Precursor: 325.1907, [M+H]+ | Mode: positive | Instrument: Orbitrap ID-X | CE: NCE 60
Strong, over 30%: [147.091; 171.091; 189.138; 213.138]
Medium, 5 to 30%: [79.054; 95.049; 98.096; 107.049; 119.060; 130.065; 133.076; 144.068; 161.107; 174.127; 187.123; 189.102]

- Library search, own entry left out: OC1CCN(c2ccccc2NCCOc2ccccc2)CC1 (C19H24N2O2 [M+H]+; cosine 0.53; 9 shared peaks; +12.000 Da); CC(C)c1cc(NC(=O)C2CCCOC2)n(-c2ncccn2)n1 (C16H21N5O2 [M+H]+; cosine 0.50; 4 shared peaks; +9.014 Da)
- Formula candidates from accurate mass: C20H24N2O2 (-1.1 ppm), C15H25ClN6 (+1.5 ppm), C14H30Cl2N4 (-4.1 ppm), C17H25FN2O3 (-4.6 ppm); 13 CHNOPSFCl formulas within 5 ppm
- What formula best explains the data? C20H24N2O2
- Looking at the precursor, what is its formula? C20H25N2O2+
- Key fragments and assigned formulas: 213.138 C14H17N2+; 189.138 C12H17N2+; 147.091 C9H11N2+
- SMILES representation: CC1CCN(c2ccccc2NC(=O)COc2ccccc2)CC1
